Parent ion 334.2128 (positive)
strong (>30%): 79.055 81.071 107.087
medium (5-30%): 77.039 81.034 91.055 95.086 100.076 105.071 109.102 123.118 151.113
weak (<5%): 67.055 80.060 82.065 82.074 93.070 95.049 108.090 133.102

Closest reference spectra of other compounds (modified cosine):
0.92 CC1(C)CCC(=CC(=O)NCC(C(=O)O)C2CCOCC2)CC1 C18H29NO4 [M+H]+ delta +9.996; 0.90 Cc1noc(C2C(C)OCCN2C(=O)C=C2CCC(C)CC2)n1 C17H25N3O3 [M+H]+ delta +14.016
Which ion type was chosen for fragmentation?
[M+H]+
What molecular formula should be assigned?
C18H27N3O3
Assign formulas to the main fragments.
107.087 C8H11+, 100.076 C5H10NO+, 91.055 C7H7+, 81.071 C6H9+, 79.055 C6H7+
Indicative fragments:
100.076 = methylene-morpholinium
Translate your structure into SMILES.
Cc1noc(C2C(C)OCCN2C(=O)C=C2CCC(C)(C)CC2)n1
MS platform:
Bruker timsTOF Pro 2
Which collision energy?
60 eV
CCS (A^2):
184.3
